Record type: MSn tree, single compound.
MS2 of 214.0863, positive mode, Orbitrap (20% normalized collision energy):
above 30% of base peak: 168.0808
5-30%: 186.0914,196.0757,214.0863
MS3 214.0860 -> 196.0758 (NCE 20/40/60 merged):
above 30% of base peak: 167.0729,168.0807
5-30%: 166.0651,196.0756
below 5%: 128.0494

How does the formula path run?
C13H12NO2+ -(H2O)-> C13H10NO+
Adduct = [M+H]+
Formula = C13H11NO2
Smiles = O=C(O)c1nc2ccccc2cc1C1CC1
Name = 3-Cyclopropylquinoline-2-carboxylic acid
